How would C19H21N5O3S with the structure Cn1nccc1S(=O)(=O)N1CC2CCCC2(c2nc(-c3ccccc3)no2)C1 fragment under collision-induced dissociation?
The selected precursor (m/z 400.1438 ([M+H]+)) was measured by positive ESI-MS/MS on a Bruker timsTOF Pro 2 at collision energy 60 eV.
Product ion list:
strong, > 30 %: 97.040,145.007 [C4H5N2O2S+]. medium, 5–30 %: 77.040 [C6H5+],79.055 [C6H7+],80.050,81.045 [C4H5N2+],81.071 [C6H9+],101.017 [C3H5N2S+].
